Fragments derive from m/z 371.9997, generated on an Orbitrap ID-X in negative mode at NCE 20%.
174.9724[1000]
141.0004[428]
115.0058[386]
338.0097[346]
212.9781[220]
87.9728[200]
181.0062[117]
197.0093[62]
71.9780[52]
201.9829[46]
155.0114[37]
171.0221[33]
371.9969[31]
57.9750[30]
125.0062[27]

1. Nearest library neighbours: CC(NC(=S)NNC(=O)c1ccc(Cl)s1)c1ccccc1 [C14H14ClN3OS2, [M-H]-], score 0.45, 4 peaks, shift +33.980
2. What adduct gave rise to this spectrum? [M-H]-
3. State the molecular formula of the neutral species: C12H12ClN5O3S2
4. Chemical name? 4-chloro-1-methyl-N-{[2-(phenylsulfonyl)hydrazino]carbothioyl}-1H-pyrazole-5-carboxamide
5. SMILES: Cn1ncc(Cl)c1C(=O)NC(=S)NNS(=O)(=O)c1ccccc1
